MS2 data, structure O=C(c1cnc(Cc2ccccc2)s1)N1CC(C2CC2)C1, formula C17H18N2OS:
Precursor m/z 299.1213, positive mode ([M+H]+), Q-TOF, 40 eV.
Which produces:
79.055 6
81.045 3
81.071 6
91.055 23
96.081 2
96.998 4
98.006 22
113.017 3
124.993 32
125.017 30
135.027 6
153.012 100
174.037 18
175.045 14
189.061 2
193.080 15
202.033 6
221.075 4
231.059 79
299.122 13
CCS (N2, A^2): 177.4
